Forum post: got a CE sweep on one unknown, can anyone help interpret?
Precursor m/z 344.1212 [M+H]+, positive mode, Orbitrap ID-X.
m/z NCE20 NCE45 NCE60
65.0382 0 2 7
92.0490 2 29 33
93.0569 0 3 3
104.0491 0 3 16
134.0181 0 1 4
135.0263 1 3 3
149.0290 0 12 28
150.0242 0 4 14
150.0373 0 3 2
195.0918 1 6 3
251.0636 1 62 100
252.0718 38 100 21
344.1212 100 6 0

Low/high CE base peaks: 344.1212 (C21H18N3S+) / 251.0636 (C15H11N2S+).
{"formula": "C21H17N3S", "smiles": "c1ccc(N=c2scc(-c3ccccc3)n2Cc2cccnc2)cc1"}
